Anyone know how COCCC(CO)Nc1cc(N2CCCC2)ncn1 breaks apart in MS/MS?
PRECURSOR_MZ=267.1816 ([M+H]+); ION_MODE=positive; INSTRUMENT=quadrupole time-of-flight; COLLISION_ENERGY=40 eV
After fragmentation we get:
strong (>30%): 165.114 [C8H13N4+]
medium (5-30%): 121.076 138.103 [C7H12N3+] 189.114 [C10H13N4+] 207.125 [C10H15N4O+] 217.145 [C12H17N4+] 235.156 [C12H19N4O+] 249.172 [C13H21N4O+]
CCS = 164.6
